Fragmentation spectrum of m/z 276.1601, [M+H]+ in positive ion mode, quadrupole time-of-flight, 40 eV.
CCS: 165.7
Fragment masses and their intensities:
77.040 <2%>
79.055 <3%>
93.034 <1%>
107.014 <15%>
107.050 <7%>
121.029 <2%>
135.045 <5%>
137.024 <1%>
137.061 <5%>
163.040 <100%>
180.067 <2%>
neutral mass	275.1521
fragments	163.040 C9H7O3+, 137.061 C8H9O2+, 135.045 C8H7O2+, 107.050 C7H7O+, 107.014 C6H3O2+
diagnostic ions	77.040 = phenyl
formula	C16H21NO3
smiles	CCCC1(CNC(=O)c2cccc3c2OCCO3)CC1
